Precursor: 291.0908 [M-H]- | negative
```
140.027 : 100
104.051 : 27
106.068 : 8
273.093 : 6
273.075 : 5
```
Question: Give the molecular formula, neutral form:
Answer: C15H17ClN2O2
Question: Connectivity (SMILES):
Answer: Cc1ccc(NC(=O)CCc2c(C)noc2C)c(Cl)c1
Question: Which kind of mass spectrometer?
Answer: Bruker timsTOF Pro 2
Question: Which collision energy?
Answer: 40 eV
Question: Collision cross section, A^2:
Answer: 171.2
